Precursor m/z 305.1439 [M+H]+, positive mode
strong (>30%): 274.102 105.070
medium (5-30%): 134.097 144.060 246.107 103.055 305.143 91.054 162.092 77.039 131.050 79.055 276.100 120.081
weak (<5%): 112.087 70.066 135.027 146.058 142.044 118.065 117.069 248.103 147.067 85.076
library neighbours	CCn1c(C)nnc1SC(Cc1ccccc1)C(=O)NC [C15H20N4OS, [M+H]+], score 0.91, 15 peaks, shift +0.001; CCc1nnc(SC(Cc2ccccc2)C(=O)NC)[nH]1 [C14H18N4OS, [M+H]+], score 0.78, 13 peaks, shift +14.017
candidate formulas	C11H23ClF2N2O3 (+0.3 ppm), C15H20N4OS (+2.8 ppm), C14H25ClN2OS (-3.3 ppm), C17H18F2N2O (-6.9 ppm); 32 CHNOPSFCl formulas within 10 ppm
formula	C15H20N4OS
neutral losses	CH5N (methylamine) to 274.102
name	2-[(5-ethyl-4-methyl-4H-1,2,4-triazol-3-yl)sulfanyl]-N-methyl-3-phenylpropanamide
smiles	CCc1nnc(SC(Cc2ccccc2)C(=O)NC)n1C
instrument	Bruker timsTOF Pro 2
collision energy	stepped 20/40/60 eV
ccs	167.7
